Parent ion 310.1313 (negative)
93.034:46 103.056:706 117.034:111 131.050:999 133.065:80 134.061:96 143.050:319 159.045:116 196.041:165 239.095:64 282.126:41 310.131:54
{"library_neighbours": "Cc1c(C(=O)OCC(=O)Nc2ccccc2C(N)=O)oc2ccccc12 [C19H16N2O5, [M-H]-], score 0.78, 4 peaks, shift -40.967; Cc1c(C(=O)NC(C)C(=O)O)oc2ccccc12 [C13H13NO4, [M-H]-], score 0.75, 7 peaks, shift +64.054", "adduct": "[M-H]-", "formula": "C16H17N5O2", "fragments": "159.045 C10H7O2-; 143.050 C10H7O-; 133.065 C9H9O-; 131.050 C9H7O-; 117.034 C8H5O-; 103.056 C8H7-; 93.034 C6H5O-", "smiles": "C1C(c2nnn[nH]2)CCCN1C(=O)c1oc2ccccc2c1C", "instrument": "Bruker timsTOF Pro 2", "collision_energy": "40 eV", "ccs": "178.0"}
